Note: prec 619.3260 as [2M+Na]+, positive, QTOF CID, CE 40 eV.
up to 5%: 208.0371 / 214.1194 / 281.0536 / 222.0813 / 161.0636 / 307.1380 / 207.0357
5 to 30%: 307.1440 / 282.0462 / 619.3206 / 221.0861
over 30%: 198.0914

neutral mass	298.1681
formula	C18H22N2O2
smiles	COc1cccc2c(N3CCOC(C4CCC4)C3)nccc12
